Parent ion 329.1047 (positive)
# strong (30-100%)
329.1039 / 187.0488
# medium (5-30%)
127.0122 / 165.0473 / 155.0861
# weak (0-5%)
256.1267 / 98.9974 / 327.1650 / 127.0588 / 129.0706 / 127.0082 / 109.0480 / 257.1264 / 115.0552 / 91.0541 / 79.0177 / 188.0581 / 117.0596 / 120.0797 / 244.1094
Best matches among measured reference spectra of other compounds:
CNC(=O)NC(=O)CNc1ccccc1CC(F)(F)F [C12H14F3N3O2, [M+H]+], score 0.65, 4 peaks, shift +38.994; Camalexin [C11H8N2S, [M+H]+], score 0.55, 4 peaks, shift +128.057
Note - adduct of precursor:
[M+Na]+
Which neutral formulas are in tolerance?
C14H18N4O2S (+1.4 ppm), C11H19FN4O3S (-2.3 ppm), C12H23N2O3PS (-4.0 ppm); 42 CHNOPSFCl formulas within 10 ppm
Which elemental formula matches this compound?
C14H18N4O2S
PRECURSOR_FORMULA:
C14H18N4NaO2S+
Output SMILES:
Cc1nc(C)c(CC(=O)Nc2nc(C(C)C)cs2)c(=O)[nH]1
Instrument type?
Bruker timsTOF Pro 2
CE:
20/40/60 eV combined
Collision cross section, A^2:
177.6
